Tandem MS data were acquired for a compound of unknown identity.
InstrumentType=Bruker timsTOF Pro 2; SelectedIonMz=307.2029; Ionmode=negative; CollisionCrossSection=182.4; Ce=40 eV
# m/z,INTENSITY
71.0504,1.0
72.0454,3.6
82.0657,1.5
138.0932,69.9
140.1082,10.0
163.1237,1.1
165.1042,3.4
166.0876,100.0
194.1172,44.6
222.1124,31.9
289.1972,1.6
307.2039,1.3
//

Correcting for [M-H]-, the parent compound comes out at 307.2029 + 1.0073 = 308.2102 Da.
Taking C17H28N2O3 from the 14 candidates at 10 ppm (+0.6 ppm error, RDBE 5).
Proposed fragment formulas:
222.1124 C12H16NO3-, loss of C5H11N
194.1172 C11H16NO2-, loss of C6H11NO
166.0876 C9H12NO2-, loss of C8H15NO
165.1042 C9H13N2O-, loss of C8H14O2
140.1082 C8H14NO-, loss of C9H13NO2
138.0932 C8H12NO-, loss of C9H15NO2
72.0454 C3H6NO-, loss of C14H21NO2
Fragment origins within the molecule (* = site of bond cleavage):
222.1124 *C(=O)CCC(=O)NC1CCOC(C2CC2)C1
194.1172 *CCC(=O)NC1CCOC(C2CC2)C1
We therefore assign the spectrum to O=C(CCC(=O)NC1CCOC(C2CC2)C1)NC1CCCC1, a compound of formula C17H28N2O3.
